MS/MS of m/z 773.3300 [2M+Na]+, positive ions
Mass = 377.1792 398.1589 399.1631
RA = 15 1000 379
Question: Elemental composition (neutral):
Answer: C21H21N5O2
Question: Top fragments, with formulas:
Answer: 398.1589 C21H21N5NaO2+
Question: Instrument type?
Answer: Bruker timsTOF Pro 2
Question: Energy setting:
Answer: 20/40/60 eV combined
Question: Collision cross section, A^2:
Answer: 271.5
